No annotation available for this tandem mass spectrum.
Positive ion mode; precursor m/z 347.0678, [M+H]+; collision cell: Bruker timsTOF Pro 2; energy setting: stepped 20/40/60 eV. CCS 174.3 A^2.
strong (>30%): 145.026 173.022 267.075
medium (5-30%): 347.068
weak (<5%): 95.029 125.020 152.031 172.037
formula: C14H13F3N2O3S
groups: benzene ring, aryl fluoride
smiles: FC(F)c1cc(-c2nc(C3(S(C)(=O)=O)CCC3)no2)ccc1F
